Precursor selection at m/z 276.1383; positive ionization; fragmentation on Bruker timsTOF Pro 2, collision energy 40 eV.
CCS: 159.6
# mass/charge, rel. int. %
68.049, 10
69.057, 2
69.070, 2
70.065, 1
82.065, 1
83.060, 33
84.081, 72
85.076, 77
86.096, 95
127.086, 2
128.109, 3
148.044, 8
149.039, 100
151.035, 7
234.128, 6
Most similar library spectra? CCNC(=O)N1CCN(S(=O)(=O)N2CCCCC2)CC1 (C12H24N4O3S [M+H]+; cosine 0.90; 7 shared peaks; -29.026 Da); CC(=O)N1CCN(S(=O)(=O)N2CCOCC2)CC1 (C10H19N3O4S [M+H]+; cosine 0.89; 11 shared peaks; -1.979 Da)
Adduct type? [M+H]+
What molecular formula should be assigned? C11H21N3O3S
Major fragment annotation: 234.128 C9H20N3O2S+, 149.039 C4H9N2O2S+, 148.044 C5H10NO2S+, 86.096 C5H12N+, 85.076 C4H9N2+, 84.081 C5H10N+, 83.060 C4H7N2+, 68.049 C4H6N+
Key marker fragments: 84.081 = tetrahydropyridinium (piperidine type)
Suggested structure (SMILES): CC(=O)N1CCN(S(=O)(=O)N2CCCCC2)CC1
